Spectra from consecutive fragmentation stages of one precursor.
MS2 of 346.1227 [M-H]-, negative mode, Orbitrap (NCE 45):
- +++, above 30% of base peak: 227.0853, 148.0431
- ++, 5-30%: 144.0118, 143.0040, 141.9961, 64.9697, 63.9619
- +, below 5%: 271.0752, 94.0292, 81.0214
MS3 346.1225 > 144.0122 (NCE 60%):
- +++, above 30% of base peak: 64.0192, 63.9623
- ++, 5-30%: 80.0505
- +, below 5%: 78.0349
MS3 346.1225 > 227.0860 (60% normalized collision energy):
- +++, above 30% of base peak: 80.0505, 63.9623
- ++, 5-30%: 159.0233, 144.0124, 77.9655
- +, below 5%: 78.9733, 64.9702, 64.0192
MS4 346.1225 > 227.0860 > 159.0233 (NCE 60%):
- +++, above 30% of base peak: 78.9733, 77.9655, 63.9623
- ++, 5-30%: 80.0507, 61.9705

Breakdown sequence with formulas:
C17H20N3O3S- -(C12H14N2O)-> C5H6NO2S-
C17H20N3O3S- -(C7H5NO)-> C10H15N2O2S- -(C5H8)-> C5H7N2O2S-
State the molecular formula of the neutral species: C17H21N3O3S. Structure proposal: Cn1cc(S(=O)(=O)N2CCCCC2)cc1C(=O)Nc1ccccc1. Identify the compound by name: 1-METHYL-N-PHENYL-4-(PIPERIDINE-1-SULFONYL)-1H-PYRROLE-2-CARBOXAMIDE.
